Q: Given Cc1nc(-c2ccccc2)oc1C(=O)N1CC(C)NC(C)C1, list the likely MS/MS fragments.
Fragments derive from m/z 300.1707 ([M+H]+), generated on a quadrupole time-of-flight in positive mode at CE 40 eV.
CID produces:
INTENSE, above 30% of base peak	130.066
MODERATE, 5-30%	158.061; 104.050; 186.056
FAINT, below 5%	243.113
